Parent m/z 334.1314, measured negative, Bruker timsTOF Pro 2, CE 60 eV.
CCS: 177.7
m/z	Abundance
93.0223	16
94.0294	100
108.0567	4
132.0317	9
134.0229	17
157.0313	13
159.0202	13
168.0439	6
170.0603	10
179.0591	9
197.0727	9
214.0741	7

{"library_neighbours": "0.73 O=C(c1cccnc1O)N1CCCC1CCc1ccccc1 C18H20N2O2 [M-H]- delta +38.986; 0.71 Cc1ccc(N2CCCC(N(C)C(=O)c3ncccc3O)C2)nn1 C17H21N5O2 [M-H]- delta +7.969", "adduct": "[M-H]-", "formula": "C18H17N5O2", "precursor_ion": "C18H16N5O2-", "smiles": "C1Cc2nnc(CNC(=O)c3cccnc3Oc3ccccc3)n2C1", "name": "2-phenoxy-N-({5H,6H,7H-pyrrolo[2,1-c][1,2,4]triazol-3-yl}methyl)pyridine-3-carboxamide"}
